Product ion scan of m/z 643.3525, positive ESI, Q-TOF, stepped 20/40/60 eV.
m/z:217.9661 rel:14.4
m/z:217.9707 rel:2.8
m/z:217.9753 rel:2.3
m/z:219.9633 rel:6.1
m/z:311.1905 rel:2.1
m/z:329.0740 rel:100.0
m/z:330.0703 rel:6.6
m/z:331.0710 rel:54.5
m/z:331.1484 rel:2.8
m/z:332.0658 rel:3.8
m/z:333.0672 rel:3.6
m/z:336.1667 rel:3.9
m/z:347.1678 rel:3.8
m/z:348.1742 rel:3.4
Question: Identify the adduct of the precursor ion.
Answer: [2M+Na]+
Question: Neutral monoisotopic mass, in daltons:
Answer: 310.1827
Question: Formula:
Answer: C15H26N4OS
Question: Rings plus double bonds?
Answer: 5
